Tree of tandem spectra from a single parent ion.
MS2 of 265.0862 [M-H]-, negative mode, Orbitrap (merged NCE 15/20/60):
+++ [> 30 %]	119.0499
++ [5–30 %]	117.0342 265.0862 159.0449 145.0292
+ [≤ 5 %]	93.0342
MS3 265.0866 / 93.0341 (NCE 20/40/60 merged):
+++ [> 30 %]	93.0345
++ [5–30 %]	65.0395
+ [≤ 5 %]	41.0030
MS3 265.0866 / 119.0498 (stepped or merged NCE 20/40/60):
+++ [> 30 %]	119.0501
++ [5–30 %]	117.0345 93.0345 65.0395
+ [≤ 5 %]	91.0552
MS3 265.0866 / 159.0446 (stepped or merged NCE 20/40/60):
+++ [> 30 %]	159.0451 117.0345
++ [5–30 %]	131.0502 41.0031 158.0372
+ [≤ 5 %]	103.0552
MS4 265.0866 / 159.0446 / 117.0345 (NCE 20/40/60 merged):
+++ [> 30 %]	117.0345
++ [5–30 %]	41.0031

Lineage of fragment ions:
C17H13O3-, minus C11H8O2 gives C6H5O-
C17H13O3-, minus C9H6O2 gives C8H7O-
formula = C17H14O3
class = Phenylpropanoids and polyketides > Cinnamic acids and derivatives > Hydroxycinnamic acids and derivatives
name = 2-HBA
smiles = O=C(C=Cc1ccccc1O)C=Cc1ccccc1O
